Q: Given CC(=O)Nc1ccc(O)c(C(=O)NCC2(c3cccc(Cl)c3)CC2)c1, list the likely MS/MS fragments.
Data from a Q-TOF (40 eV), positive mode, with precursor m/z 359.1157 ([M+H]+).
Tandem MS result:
mz:80.0503; h:6
mz:108.0448; h:27
mz:125.0161; h:13
mz:129.0706; h:14
mz:130.0779; h:21
mz:136.0403; h:10
mz:137.0160; h:5
mz:140.0269; h:5
mz:150.0556; h:10
mz:165.0466; h:10
mz:178.0503; h:100
mz:182.0737; h:31
Ion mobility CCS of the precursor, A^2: 183.6
